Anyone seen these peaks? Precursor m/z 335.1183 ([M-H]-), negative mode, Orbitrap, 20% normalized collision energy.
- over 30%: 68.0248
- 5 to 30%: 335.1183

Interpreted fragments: 68.0248 C2H2N3-. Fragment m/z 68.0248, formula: C2H2N3-. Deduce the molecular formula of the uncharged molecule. C15H20N4O3S. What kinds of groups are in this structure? ketone; sulfonamide; benzene ring. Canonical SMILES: CC(=O)c1ccc(S(=O)(=O)NC(Cn2nccn2)C(C)C)cc1.
